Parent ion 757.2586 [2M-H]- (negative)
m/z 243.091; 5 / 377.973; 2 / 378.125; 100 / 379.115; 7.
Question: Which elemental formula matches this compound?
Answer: C21H18FN3O3
Question: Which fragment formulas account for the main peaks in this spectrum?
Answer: 378.125 C21H17FN3O3-
Question: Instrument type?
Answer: Bruker timsTOF Pro 2
Question: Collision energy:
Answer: stepped 20/40/60 eV
Question: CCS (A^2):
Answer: 284.2
